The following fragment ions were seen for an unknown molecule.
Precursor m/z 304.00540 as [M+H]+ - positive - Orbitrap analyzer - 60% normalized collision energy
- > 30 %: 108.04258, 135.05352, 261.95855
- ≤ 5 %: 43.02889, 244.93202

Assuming [M+H]+, what neutral mass results? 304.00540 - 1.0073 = 302.9981 Da.
Elemental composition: C8H10IN5, +0.1 ppm, RDBE 6.
Fragment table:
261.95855 C5H5IN5+, loss of propene (C3H6)
135.05352 C5H5N5+, loss of C3H6I
These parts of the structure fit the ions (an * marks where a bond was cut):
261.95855 *n1nc(I)c2c(N)ncnc21
135.05352 *c1nn(*)c2ncnc(N)c12
Top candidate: 3-iodo-1-isopropyl-1H-pyrazolo[3,4-d]pyrimidin-4-amine, C8H10IN5, SMILES CC(C)n1nc(I)c2c(N)ncnc21
